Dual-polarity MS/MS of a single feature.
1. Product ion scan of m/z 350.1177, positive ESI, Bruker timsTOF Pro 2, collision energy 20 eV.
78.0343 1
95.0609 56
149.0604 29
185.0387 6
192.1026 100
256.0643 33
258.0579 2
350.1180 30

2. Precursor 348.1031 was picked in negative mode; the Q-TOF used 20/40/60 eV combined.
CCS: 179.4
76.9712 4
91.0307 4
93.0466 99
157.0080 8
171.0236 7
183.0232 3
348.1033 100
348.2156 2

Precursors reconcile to 349.1104 from 350.1177 as [M+H]+; 349.1104 from 348.1031 as [M-H]-.
FORMULA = C16H19N3O4S
FRAGMENTS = from the [M-H]- precursor, 171.0236 C6H7N2O2S-; 157.0080 C5H5N2O2S-; 93.0466 C5H5N2-; 91.0307 C5H3N2-; 76.9712 CHO2S-
SMILES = CCOc1cccc(C(=O)NCCS(=O)(=O)Nc2ccccn2)c1
